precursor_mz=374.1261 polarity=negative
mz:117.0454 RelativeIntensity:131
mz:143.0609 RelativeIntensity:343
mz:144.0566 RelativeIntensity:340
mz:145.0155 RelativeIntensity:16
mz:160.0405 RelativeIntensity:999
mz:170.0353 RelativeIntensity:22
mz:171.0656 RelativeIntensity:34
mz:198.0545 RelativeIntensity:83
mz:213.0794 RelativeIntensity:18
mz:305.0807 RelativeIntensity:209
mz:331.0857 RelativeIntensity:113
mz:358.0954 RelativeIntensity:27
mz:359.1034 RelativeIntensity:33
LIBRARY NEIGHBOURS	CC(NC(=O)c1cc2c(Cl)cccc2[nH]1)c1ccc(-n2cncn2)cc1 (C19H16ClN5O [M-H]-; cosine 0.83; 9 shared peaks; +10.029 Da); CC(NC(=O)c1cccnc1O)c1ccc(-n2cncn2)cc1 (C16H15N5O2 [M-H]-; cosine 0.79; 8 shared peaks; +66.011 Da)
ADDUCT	[M-H]-
CANDIDATE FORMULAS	C13H22F4N3O3P (-0.3 ppm), C20H17N5O3 (+0.6 ppm), C10H26N5O6PS (-2.0 ppm), C14H21F4NO6 (+7.7 ppm), C20H22FNO3S (+7.8 ppm); 94 CHNOPSFCl formulas within 10 ppm
FORMULA	C20H17N5O3
FRAGMENTS	359.1034 C19H13N5O3-, 331.0857 C18H11N4O3-, 160.0405 C9H6NO2-, 144.0566 C8H6N3-, 143.0609 C9H7N2-
SMILES	CC(NC(=O)c1ccc2c(c1)C(=O)N(C)C2=O)c1ccc(-n2cncn2)cc1
INSTRUMENT	Bruker timsTOF Pro 2
COLLISION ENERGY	40 eV
CCS	198.8
